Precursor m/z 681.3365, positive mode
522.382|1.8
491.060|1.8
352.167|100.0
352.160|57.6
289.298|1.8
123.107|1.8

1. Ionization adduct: [2M+Na]+
2. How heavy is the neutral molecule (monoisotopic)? 329.1739
3. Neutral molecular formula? C18H23N3O3
4. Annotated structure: COC1(C(=O)NCc2cccc(-c3cnn(C)c3)c2)CCOCC1
5. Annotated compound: 4-methoxy-N-{[3-(1-methyl-1H-pyrazol-4-yl)phenyl]methyl}oxane-4-carboxamide
6. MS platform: Bruker timsTOF Pro 2
7. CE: 40 eV
8. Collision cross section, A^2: 246.7
